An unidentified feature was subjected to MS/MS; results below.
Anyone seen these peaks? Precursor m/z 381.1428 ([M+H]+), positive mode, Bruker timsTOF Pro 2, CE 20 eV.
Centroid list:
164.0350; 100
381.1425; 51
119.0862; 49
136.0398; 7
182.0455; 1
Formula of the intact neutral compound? C19H19F3N2O3. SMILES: C(N(CCc1ccc(C)cc1)C(=O)c1ccc2c(n1)OCCO2)C(F)(F)F.
